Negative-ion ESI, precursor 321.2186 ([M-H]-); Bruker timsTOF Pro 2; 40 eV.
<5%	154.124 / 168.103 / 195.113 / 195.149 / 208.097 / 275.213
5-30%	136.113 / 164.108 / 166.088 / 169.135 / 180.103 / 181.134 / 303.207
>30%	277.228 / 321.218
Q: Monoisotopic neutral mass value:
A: 322.2256
Q: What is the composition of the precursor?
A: C18H29N2O3-
Q: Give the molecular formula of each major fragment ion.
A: 303.207 C18H27N2O2-; 277.228 C17H29N2O-; 181.134 C10H17N2O-; 180.103 C10H14NO2-; 169.135 C9H17N2O-; 166.088 C9H12NO2-; 164.108 C10H14NO-; 136.113 C9H14N-
Q: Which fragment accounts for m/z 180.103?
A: C10H14NO2-
Q: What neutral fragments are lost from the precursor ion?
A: H2O (water) to 303.207, CO2 (carbon dioxide) to 277.228
Q: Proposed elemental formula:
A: C18H30N2O3
Q: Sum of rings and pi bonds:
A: 5
Q: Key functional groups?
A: carboxylic acid; amide; tertiary amine; pyrrolidine
Q: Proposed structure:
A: O=C(CN1C(C(=O)O)CC2CCCCC21)NC1CCCCCC1
